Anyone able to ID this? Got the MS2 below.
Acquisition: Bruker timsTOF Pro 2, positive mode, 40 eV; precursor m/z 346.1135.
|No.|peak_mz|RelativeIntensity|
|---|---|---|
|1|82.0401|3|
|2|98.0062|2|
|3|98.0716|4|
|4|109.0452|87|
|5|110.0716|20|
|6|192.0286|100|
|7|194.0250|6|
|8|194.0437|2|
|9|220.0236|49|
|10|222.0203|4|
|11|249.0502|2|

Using [M+H]+, the arithmetic 346.1135 - 1.0073 gives 345.1062 Da for M.
Of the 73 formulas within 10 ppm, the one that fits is C16H16FN5OS (+0.8 ppm, RDBE 11).
Annotated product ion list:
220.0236 C11H7FNOS+, loss of C5H10N4
192.0286 C10H7FNS+, loss of C6H10N4O
110.0716 C5H8N3+, loss of C11H9FN2OS
109.0452 C7H6F+, loss of C9H11N5OS; fluorobenzyl
98.0716 C4H8N3+, loss of C12H9FN2OS
Here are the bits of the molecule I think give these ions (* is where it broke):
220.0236 *C(=O)c1cnc(Cc2ccc(F)cc2)s1
192.0286 *c1cnc(Cc2ccc(F)cc2)s1
110.0716 *Cc1nncn1CC
109.0452 *Cc1ccc(F)cc1
The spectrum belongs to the C16H16FN5OS compound c1cc(Cc2ncc(C(=O)NCc3nncn3CC)s2)ccc1F.
